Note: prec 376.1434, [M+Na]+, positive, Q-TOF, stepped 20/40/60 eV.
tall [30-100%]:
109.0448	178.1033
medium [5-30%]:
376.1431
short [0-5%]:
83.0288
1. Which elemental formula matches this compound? C20H20FN3O2
2. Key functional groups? methoxy; tertiary amine; benzene ring; aryl fluoride
3. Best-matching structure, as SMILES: COc1ccc(-c2nc(CN(Cc3ccccc3F)C3CC3)no2)cc1
4. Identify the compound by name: N-[(2-fluorophenyl)methyl]-N-{[5-(4-methoxyphenyl)-1,2,4-oxadiazol-3-yl]methyl}cyclopropanamine
